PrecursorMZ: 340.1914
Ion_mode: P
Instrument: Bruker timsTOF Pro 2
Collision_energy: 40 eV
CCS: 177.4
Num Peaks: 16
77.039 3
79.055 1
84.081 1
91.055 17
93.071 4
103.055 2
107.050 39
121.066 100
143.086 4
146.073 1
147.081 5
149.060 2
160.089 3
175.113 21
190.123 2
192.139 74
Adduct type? [M+H]+. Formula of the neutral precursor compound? C21H25NO3. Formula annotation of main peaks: 192.139 C12H18NO+; 175.113 C12H15O+; 147.081 C10H11O+; 143.086 C11H11+; 121.066 C8H9O+; 107.050 C7H7O+; 93.071 C7H9+; 91.055 C7H7+. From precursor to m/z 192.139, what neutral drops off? C9H8O2. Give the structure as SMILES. C(c1ccccc1OC)C1CCCN1C(=O)CCc1ccccc1O.
